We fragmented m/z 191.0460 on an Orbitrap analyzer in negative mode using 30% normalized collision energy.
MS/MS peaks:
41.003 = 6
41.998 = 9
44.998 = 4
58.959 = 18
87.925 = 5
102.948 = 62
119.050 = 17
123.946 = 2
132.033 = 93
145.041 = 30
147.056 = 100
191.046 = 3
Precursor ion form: [M-H]-. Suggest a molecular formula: C9H8N2O3. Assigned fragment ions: 147.056 C8H7N2O-, 145.041 C8H5N2O-, 132.033 C7H4N2O-, 41.998 CNO-, 41.003 C2HO-. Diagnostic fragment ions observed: 41.998 = cyanate. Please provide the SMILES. O=c1c2ccccc2[nH]n1CC(=O)O.
